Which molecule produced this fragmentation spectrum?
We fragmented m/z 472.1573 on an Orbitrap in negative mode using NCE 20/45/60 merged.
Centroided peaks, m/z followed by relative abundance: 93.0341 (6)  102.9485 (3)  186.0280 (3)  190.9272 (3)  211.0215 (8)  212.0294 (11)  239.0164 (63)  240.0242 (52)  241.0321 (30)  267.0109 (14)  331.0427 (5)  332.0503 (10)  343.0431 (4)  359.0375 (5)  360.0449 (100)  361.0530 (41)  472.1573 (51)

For [M-H]- the neutral molecule weighs 472.1573 + 1.0073 = 473.1646.
128 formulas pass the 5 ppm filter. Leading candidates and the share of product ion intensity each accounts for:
C21H24FN7O3S +0.1 ppm, 56%
C16H27F3N5O6P -1.1 ppm, 55%
C23H28ClN5O2S -1.4 ppm, 85%
C17H27ClF3N5O5 -1.5 ppm, 56%
C28H27NO4S -3.2 ppm, 98%
Formula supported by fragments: C28H27NO4S, -3.2 ppm, RDBE 16.
How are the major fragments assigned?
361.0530 C21H13O4S-, loss of C7H13N
267.0109 C15H7O3S-, loss of C13H19NO
241.0321 C14H9O2S-, loss of C14H17NO2
240.0242 C14H8O2S-, loss of C14H18NO2
239.0164 C14H7O2S-, loss of C14H19NO2
212.0294 C13H8OS-, loss of C15H18NO3
211.0215 C13H7OS-, loss of C15H19NO3
Substructure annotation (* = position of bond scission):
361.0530 *Oc1ccc(C(=O)c2c(-c3ccc(O)cc3)sc3cc(O)ccc23)cc1
267.0109 *C(=O)c1c(-c2ccc(O)cc2)sc2cc(O)ccc12
241.0321 *c1c(-c2ccc(O)cc2)sc2cc(O)ccc12
240.0242 *c1c(-c2ccc(O)cc2)sc2cc(O)ccc12
This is raloxifene (C28H27NO4S): c1(C(=O)c2c(-c3ccc(O)cc3)sc3cc(O)ccc23)ccc(OCCN2CCCCC2)cc1
Can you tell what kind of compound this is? Organooxygen compounds / Carbonyl compounds
